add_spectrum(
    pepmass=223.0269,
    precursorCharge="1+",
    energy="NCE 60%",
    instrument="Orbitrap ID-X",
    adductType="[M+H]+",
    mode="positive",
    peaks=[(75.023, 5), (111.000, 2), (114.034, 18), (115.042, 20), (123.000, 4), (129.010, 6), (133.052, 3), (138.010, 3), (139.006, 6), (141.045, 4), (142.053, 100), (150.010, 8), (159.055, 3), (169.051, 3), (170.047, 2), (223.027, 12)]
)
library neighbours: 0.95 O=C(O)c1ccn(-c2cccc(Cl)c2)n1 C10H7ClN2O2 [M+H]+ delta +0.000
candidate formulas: C10H7ClN2O2 (+0.1 ppm), C7H10O6S (-0.8 ppm), C9H7N2O3P (+0.9 ppm), C5H10ClF3N2S (-4.1 ppm), C6H5F3N4S (+4.2 ppm); 10 CHNOPSFCl formulas within 5 ppm
formula: C10H7ClN2O2
fragments: 142.053 C9H6N2+, 141.045 C9H5N2+, 75.023 C6H3+
rdbe: 8
smiles: Clc1ccccc1-n1ccc(C(=O)O)n1
